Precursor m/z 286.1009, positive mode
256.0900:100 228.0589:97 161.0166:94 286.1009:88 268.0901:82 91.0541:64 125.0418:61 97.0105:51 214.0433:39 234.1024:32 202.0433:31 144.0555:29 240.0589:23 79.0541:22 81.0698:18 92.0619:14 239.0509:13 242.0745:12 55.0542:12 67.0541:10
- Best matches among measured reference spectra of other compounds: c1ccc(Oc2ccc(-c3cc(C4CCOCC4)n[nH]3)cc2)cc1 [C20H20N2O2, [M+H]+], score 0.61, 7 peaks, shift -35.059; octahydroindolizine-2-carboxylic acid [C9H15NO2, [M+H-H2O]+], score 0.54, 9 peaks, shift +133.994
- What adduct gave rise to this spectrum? [M+H]+
- Which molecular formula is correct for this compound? C15H15N3OS
- Fragment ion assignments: 268.0901 C15H14N3S+; 256.0900 C14H14N3S+; 228.0589 C12H10N3S+; 214.0433 C11H8N3S+; 202.0433 C10H8N3S+
- Notes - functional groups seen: benzene ring, pyrazole, thiazole
- Deduced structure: c1ccc2c(-c3nc(C4CCOCC4)cs3)n[nH]c2c1
- Which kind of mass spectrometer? Orbitrap ID-X
- Energy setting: 45% (normalized)
